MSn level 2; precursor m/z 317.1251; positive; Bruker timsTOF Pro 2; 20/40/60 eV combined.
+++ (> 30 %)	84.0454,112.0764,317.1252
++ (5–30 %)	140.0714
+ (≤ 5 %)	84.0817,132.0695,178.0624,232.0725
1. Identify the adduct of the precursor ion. [M+H]+
2. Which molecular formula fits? C15H16N4O4
3. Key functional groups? lactam; nitro; benzene ring
4. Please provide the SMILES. CCN1CC(c2nc(-c3cc([N+](=O)[O-])ccc3C)no2)CC1=O
